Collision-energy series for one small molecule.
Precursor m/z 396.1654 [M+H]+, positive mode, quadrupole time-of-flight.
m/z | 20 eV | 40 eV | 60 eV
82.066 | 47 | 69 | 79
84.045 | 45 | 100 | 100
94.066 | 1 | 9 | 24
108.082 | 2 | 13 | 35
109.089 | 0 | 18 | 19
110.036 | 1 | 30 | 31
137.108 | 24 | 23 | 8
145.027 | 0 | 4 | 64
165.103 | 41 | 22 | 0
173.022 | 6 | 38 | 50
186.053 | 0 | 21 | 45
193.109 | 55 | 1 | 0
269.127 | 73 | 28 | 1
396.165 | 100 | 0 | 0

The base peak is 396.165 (C18H21F3N5O2+) when the collision energy is low and 84.045 (C4H6NO+) when it is high.
1. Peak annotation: 269.127 C14H16F3N2+, 186.053 C9H7F3N+, 173.022 C8H4F3O+, 145.027 C7H4F3+, 84.045 C4H6NO+, 82.066 C5H8N+
2. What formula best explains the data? C18H20F3N5O2
3. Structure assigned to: N-methyl-N-[1-(1-methyl-1H-1,2,3-triazole-4-carbonyl)piperidin-4-yl]-4-(trifluoromethyl)benzamide
4. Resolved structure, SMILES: CN(C(=O)c1ccc(C(F)(F)F)cc1)C1CCN(C(=O)c2cn(C)nn2)CC1
